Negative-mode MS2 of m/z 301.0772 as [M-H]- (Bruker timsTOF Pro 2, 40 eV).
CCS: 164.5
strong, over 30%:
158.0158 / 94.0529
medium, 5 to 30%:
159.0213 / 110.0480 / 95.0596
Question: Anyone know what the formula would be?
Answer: C14H14N4O2S
Question: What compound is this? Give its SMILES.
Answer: Cc1n[nH]c(C)c1S(=O)(=O)N1CCc2ccc(C#N)cc21
